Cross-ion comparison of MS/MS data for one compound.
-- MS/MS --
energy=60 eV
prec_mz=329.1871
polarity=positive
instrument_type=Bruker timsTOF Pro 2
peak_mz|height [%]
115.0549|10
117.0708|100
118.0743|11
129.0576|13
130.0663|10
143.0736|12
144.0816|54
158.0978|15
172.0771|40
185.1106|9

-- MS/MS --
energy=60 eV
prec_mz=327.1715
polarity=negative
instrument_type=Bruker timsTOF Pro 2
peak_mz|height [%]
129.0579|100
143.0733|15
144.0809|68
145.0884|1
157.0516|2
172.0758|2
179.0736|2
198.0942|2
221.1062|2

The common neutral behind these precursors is 328.1798 from 329.1871 as [M+H]+; 328.1788 from 327.1715 as [M-H]-.
Question: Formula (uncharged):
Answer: C19H24N2O3
Question: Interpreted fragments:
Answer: from the [M+H]+ precursor, 172.0771 C11H10NO+, 144.0816 C10H10N+, 143.0736 C10H9N+, 129.0576 C9H7N+, 115.0549 C9H7+
Question: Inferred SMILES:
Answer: CCc1cccc2[nH]c(C(=O)N3CC(C)(C)OC4COCC43)cc12
Question: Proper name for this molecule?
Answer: rac-2-[(4aR,7aS)-2,2-dimethyl-hexahydro-2H-furo[3,4-b][1,4]oxazine-4-carbonyl]-4-ethyl-1H-indole
